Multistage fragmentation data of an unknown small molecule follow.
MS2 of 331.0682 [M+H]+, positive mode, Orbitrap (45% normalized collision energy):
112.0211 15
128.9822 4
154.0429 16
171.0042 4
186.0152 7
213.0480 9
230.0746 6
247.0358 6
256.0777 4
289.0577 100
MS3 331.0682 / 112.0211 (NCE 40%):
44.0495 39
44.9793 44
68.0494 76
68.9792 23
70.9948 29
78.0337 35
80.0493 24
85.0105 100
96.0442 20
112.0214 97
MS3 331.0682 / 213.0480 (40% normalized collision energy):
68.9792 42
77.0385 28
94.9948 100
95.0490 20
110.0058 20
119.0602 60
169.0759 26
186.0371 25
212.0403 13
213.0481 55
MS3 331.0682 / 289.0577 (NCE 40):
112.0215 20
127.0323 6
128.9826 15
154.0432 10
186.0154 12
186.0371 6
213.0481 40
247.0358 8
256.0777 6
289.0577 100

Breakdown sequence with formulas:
C15H15N4OS2+, minus C2H2O gives C13H13N4S2+
Deduce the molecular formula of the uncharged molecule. C15H14N4OS2. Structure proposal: CC(=O)Nc1nc(C)c(-c2csc(Nc3ccccc3)n2)s1.
